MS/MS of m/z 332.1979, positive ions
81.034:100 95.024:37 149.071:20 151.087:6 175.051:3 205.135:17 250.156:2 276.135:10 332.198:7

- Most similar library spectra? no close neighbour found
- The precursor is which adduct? [M+H]+
- Which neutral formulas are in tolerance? C18H25N3O3 (+3.1 ppm), C15H29ClF3NO (+5.0 ppm), C15H26F5NO (-8.6 ppm); 24 CHNOPSFCl formulas within 10 ppm
- Predicted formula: C18H25N3O3
- Propose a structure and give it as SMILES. CC(C)(C)n1cc(C(=O)N(Cc2ccco2)CC2CCCO2)cn1
- Which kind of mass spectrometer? Bruker timsTOF Pro 2
- CE: stepped 20/40/60 eV
- CCS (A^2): 182.8
